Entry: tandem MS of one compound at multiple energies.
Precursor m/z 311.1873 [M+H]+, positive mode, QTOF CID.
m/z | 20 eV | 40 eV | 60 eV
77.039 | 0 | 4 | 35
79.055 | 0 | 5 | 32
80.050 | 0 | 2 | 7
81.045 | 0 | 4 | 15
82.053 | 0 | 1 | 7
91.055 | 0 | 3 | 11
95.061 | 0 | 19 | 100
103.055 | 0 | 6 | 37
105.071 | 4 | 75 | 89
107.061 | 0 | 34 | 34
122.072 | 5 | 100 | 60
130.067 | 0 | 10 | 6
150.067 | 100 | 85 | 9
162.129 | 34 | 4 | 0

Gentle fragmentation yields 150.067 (C7H8N3O+) as the main ion, while stronger fragmentation makes 95.061 (C5H7N2+) the main ion.
Q: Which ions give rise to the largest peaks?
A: 162.129 C11H16N+; 150.067 C7H8N3O+; 122.072 C6H8N3+; 107.061 C6H7N2+; 105.071 C8H9+; 103.055 C8H7+; 95.061 C5H7N2+; 91.055 C7H7+
Q: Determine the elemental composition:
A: C18H22N4O
Q: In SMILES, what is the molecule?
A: C(=C)CN(CCc1ccccc1)C(=O)NCc1ccnc(C)n1
Q: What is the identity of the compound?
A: 3-[(2-methylpyrimidin-4-yl)methyl]-1-(2-phenylethyl)-1-(prop-2-en-1-yl)urea
